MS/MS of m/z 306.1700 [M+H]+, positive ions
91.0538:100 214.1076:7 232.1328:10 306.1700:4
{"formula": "C17H23NO4", "neutral_losses": "C7H8 (toluene) to 214.1076", "rdbe": "7", "smiles": "CCOC(=O)C1CCC(C(=O)OCC)N1Cc1ccccc1", "instrument": "Orbitrap ID-X", "collision_energy": "NCE 30%"}
